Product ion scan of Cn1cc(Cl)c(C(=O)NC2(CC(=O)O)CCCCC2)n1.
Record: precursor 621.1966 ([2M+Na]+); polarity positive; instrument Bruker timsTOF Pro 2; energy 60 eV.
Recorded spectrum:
medium (5-30%) at m/z 198.110.
tall (>30%) at m/z 182.010 [C5H6ClN3NaO+], 182.994.
CCS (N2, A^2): 240.2
